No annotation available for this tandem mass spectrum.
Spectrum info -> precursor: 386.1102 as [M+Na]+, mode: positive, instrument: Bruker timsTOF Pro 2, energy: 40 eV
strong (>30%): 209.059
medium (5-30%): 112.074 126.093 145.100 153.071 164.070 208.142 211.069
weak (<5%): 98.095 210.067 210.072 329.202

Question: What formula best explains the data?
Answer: C20H17N3O4
Question: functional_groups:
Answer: amide; benzene ring; morpholine; furan
Question: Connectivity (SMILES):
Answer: Cc1c(C(=O)N2CCOCC2c2ncon2)oc2c1ccc1ccccc12
Question: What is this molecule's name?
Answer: 4-{3-methylnaphtho[1,2-b]furan-2-carbonyl}-3-(1,2,4-oxadiazol-3-yl)morpholine
